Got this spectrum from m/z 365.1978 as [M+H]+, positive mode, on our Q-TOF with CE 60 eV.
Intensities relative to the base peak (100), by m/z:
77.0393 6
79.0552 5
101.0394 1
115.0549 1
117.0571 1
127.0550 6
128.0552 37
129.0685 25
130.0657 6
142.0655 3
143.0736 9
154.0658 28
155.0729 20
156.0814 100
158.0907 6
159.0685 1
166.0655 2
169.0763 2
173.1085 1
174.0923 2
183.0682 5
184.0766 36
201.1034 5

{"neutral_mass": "364.1899", "precursor_ion": "C21H25N4O2+", "fragments": "184.0766 C12H10NO+, 156.0814 C11H10N+, 154.0658 C11H8N+", "diagnostic_ions": "77.0393 = phenyl", "formula": "C21H24N4O2", "rdbe": "12", "groups": "amide; alcohol; benzene ring; pyridine; pyrazole", "smiles": "C1(O)CC(Cn2cccn2)CC1NC(=O)c1c(CC)cnc2ccccc12"}
